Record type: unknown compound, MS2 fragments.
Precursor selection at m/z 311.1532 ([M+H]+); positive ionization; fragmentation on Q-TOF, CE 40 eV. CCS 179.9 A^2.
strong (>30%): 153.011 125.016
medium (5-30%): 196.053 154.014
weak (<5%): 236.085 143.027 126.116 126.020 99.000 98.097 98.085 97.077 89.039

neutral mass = 310.1448
formula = C16H23ClN2O2
rdbe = 6
name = 1-[4-(3-chloro-5-methylbenzoyl)-3-methylpiperazin-1-yl]propan-2-ol
smiles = Cc1cc(Cl)cc(C(=O)N2CCN(CC(C)O)CC2C)c1
